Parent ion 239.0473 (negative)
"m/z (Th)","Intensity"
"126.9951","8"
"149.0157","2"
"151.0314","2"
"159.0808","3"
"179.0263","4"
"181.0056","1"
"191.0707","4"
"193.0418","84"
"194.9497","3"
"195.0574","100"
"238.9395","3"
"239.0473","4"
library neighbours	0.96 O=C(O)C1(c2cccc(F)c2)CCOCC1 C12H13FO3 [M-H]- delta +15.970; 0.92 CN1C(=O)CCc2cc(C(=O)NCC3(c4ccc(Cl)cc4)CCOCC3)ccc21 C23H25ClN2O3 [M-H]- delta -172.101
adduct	[M-H]-
neutral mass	240.0553
formula	C12H13ClO3
rdbe	6
smiles	O=C(O)C1(c2ccc(Cl)cc2)CCOCC1
instrument	Orbitrap ID-X
collision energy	15% (normalized)
